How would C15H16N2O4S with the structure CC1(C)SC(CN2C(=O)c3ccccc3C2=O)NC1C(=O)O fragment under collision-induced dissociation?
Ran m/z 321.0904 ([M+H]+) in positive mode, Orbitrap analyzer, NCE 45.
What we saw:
70.065;13 | 87.026;55 | 95.012;25 | 128.052;14 | 171.055;100 | 189.066;43 | 228.066;41 | 321.087;29
